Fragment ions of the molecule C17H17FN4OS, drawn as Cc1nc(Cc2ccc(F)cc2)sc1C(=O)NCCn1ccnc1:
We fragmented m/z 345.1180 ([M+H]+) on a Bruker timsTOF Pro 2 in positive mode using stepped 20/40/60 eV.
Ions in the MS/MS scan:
major:
109.045 [C7H6F+], 234.039 [C12H9FNOS+], 277.081 [C14H14FN2OS+]
moderate:
162.072, 206.044 [C11H9FNS+], 279.079, 345.117 [C17H18FN4OS+]
minor:
69.045 [C3H5N2+], 103.054, 121.045, 123.061, 165.017, 169.134
Collision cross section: 189.4
